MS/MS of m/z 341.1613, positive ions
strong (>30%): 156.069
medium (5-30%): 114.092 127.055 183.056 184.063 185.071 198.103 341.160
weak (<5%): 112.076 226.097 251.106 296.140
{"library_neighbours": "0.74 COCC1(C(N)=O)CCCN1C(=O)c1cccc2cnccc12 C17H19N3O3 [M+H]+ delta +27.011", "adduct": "[M+H]+", "neutral_mass": "340.1535", "formula": "C18H20N4O3", "precursor_ion": "C18H21N4O3+", "fragments": "198.103 C12H12N3+; 185.071 C11H9N2O+; 183.056 C11H7N2O+; 156.069 C10H8N2+; 114.092 C6H12NO+", "groups": "amide; methoxy; benzene ring; pyrrolidine", "smiles": "COCC1(C(N)=O)CCCN1C(=O)c1cnnc(-c2ccccc2)c1", "instrument": "Bruker timsTOF Pro 2", "collision_energy": "40 eV", "ccs": "182.2"}
